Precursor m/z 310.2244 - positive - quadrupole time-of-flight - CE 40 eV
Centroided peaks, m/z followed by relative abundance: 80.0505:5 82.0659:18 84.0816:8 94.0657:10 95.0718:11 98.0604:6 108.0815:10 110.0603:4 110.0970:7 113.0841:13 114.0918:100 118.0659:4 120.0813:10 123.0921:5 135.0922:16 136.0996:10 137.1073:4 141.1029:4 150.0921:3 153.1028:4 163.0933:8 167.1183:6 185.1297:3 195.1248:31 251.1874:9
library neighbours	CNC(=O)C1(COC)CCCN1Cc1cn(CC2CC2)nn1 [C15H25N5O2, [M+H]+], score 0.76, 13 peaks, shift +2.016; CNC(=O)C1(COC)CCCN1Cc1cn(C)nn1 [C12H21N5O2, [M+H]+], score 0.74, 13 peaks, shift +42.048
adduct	[M+H]+
neutral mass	309.2165
formula	C15H27N5O2
smiles	CNC(=O)C1(COC)CCCN1Cc1cn(C(C)(C)C)nn1
